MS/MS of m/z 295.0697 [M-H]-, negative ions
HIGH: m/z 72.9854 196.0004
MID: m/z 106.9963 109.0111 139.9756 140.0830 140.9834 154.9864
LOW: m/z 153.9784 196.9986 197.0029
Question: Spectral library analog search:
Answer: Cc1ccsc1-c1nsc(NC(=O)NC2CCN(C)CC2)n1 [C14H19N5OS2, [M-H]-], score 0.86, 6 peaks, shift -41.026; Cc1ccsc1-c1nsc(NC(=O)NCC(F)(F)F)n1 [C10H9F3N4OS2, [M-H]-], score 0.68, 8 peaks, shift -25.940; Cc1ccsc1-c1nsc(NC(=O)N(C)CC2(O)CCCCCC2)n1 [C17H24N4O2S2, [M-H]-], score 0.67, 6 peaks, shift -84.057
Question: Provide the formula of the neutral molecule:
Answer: C12H16N4OS2
Question: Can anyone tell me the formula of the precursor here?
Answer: C12H15N4OS2-
Question: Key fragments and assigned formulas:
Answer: 196.0004 C7H6N3S2-
Question: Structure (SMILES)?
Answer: CCC(C)NC(=O)Nc1nc(-c2sccc2C)ns1
Question: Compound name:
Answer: 3-(butan-2-yl)-1-[3-(3-methylthiophen-2-yl)-1,2,4-thiadiazol-5-yl]urea
Question: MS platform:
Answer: Bruker timsTOF Pro 2
Question: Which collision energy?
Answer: 40 eV
Question: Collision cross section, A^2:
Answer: 255.4
